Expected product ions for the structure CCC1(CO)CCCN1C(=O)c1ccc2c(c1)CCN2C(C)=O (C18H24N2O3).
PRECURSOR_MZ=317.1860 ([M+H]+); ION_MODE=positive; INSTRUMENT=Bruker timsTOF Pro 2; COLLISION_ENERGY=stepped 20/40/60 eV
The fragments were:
(91.055 3%);(112.113 9%);(117.058 4%);(118.066 26%);(146.061 89%);(188.072 100%);(317.187 27%)
Ion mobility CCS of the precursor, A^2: 179.4
